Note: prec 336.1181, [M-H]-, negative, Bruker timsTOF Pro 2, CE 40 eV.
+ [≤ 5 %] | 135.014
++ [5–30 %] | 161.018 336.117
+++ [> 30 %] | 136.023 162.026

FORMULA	C19H19N3OS
SMILES	CC1Cc2ccccc2N1CC(=O)Nc1sc2c(c1C#N)CCC2
NAME	N-{3-cyano-4H,5H,6H-cyclopenta[b]thiophen-2-yl}-2-(2-methyl-2,3-dihydro-1H-indol-1-yl)acetamide
